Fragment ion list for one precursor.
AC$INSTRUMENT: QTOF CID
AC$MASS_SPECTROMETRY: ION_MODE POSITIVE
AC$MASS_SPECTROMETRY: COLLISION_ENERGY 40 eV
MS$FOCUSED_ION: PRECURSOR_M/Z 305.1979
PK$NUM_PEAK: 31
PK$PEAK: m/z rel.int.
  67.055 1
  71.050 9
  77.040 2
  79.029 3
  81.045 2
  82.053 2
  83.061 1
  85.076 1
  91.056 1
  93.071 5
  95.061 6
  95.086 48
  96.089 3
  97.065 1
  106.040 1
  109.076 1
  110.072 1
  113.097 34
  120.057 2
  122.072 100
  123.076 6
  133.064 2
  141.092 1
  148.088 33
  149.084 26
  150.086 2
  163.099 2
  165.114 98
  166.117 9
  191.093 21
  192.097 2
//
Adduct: [M+H]+
Formula: C16H24N4O2
Smiles: CCC1OCCCC1C(=O)N1CCN(c2cnccn2)CC1
